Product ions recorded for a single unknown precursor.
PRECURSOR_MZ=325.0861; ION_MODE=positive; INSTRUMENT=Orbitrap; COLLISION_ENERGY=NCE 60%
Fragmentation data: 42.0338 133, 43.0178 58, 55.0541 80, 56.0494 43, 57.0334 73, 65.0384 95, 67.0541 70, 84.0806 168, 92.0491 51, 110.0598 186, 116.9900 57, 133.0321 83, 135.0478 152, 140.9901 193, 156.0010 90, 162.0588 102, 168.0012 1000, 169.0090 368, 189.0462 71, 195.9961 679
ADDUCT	[M+H]+
FORMULA	C14H14ClFN4O2
SMILES	CCC1(O)CN(C(=O)c2cn(-c3cccc(Cl)c3F)nn2)C1
